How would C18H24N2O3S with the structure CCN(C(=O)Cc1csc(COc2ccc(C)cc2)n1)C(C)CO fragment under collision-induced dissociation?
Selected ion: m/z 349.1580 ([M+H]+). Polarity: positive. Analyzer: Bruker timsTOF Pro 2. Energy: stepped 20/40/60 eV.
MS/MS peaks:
pic 86.0971 intensité 317, pic 91.0547 intensité 40, pic 102.0918 intensité 26
pic 104.1077 intensité 95, pic 110.0067 intensité 64, pic 111.0144 intensité 134
pic 121.0655 intensité 30, pic 125.0305 intensité 38, pic 139.0114 intensité 118
pic 184.0746 intensité 31, pic 197.0752 intensité 24, pic 209.0751 intensité 31
pic 218.0640 intensité 70, pic 224.0988 intensité 713, pic 241.1013 intensité 27
pic 242.1091 intensité 84, pic 331.1476 intensité 999, pic 349.1586 intensité 123
